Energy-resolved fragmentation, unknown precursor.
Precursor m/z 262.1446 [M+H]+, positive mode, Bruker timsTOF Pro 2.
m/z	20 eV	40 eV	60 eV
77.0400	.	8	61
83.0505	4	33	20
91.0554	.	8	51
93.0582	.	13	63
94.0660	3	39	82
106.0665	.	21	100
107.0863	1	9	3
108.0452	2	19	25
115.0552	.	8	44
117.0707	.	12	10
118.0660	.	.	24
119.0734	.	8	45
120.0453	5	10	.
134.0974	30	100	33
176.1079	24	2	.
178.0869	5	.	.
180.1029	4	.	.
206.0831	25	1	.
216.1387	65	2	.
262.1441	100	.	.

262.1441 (C15H20NO3+) rules the low-energy spectrum, and 106.0665 (C7H8N+) rules the high-energy one.
1. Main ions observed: 216.1387 C14H18NO+, 206.0831 C11H12NO3+, 176.1079 C11H14NO+, 134.0974 C9H12N+, 120.0453 C7H6NO+, 119.0734 C8H9N+, 118.0660 C8H8N+, 117.0707 C9H9+
2. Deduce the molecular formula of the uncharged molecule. C15H19NO3
3. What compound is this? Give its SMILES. CC1CC1C(=O)Nc1ccc(C(C)(C)C(=O)O)cc1
